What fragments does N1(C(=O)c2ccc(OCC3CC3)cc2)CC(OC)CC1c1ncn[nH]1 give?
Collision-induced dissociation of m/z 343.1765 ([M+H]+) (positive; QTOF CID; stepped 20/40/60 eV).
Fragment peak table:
93.034 (95, C6H5O+), 121.029 (999, C7H5O2+), 175.076 (595, C11H11O2+), 343.177 (135, C18H23N4O3+)
Ion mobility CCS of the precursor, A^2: 188.0
